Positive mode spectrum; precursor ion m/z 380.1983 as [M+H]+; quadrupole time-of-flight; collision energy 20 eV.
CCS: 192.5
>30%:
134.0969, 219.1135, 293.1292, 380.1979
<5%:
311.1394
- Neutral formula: C22H25N3O3
- Which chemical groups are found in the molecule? amide, aniline nitrogen, benzene ring, morpholine
- Annotation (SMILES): CC1Cc2ccccc2N1C(=O)CNc1cccc(C(=O)N2CCOCC2)c1
